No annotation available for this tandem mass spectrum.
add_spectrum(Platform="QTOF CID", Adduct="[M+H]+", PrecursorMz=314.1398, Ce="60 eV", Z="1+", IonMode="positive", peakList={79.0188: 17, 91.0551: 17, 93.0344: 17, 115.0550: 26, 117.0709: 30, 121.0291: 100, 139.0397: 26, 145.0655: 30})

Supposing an [M+H]+ ion, M works out to 314.1398 - 1.0073 = 313.1325 Da.
36 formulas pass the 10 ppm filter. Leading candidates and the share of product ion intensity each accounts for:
C15H20FNO5 -0.1 ppm, 100%
C18H19NO4 +3.6 ppm, 100%
C13H20ClN5O2 +6.3 ppm, 100%
C12H20N5O3P +6.9 ppm, 100%
C15H23NO4S -7.2 ppm, 100%
Result: C18H19NO4 (+3.6 ppm, RDBE 10). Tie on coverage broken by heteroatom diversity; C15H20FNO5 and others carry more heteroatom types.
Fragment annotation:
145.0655 C10H9O+, loss of C8H11NO3
139.0397 C7H7O3+, loss of C11H13NO
121.0291 C7H5O2+, loss of C11H15NO2
117.0709 C9H9+, loss of C9H11NO4
115.0550 C9H7+, loss of C9H13NO4
91.0551 C7H7+, loss of C11H13NO4; benzyl/tropylium
79.0188 C5H3O+, loss of C13H17NO3
Annotation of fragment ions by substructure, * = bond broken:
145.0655 *C(=O)c1ccc2c(c1)CCC2
139.0397 *Cc1cc(C(=O)O)c(C)o1
121.0291 *Cc1cc(C(*)=O)c(C)o1
117.0709 *c1ccc2c(c1)CCC2
Answer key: 5-{[1-(2,3-dihydro-1H-inden-5-yl)-N-methylformamido]methyl}-2-methylfuran-3-carboxylic acid (C18H19NO4); SMILES Cc1oc(CN(C)C(=O)c2ccc3c(c2)CCC3)cc1C(=O)O
